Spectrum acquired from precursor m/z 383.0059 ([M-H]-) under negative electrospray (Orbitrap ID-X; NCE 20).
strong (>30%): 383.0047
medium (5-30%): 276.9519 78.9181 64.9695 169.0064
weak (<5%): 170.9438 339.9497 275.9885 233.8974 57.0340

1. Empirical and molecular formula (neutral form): C15H17BrN2O3S
2. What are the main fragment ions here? 169.0064 C6H5N2O2S-; 78.9181 Br-; 64.9695 HO2S-
3. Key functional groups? sulfonamide; benzene ring; pyridine; aryl bromide
4. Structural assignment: c1cc(Br)c(OCCC)cc1S(=O)(=O)NCc1ccncc1
